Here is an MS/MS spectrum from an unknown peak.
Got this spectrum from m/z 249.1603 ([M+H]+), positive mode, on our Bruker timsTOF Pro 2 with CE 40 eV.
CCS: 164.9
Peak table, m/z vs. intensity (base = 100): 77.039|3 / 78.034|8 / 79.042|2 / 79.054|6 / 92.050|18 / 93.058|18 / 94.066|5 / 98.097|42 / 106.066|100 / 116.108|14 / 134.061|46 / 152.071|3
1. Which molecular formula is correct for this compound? C14H20N2O2
2. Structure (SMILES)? CC1CN(C(=O)CCc2cccnc2)CC(C)O1
